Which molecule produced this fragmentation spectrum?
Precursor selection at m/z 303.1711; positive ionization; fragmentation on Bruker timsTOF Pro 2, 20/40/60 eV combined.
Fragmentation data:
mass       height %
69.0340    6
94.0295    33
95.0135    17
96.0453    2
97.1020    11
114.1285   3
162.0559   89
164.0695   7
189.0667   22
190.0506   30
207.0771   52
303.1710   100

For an [M+H]+ ion, the uncharged species has mass 303.1711 - 1.0073 = 302.1638 Da.
21 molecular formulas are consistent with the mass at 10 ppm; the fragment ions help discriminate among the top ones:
C10H22N8OS +0.3 ppm, 91%
C17H22N2O3 +2.6 ppm, 97%
C12H23ClN6O +5.4 ppm, 100%
Equal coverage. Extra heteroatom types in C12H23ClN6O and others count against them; C17H22N2O3 stands (+2.6 ppm, RDBE 8).
Assigned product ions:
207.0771 C10H11N2O3+, loss of C7H12
190.0506 C10H8NO3+, loss of C7H15N
189.0667 C10H9N2O2+, loss of C7H14O
162.0559 C9H8NO2+, loss of C8H15NO
114.1285 C7H16N+, loss of C10H7NO3
97.1020 C7H13+, loss of C10H10N2O3
94.0295 C5H4NO+, loss of C12H19NO2
69.0340 C4H5O+, loss of C13H18N2O2
Fragment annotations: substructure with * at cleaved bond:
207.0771 *NC(=O)Cc1nc(-c2ccco2)oc1C
190.0506 *C(=O)Cc1nc(-c2ccco2)oc1C
162.0559 *Cc1nc(-c2ccco2)oc1C
114.1285 *NC1CCC(C)CC1
Hence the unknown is Cc1oc(-c2ccco2)nc1CC(=O)NC1CCC(C)CC1, corresponding to C17H22N2O3.
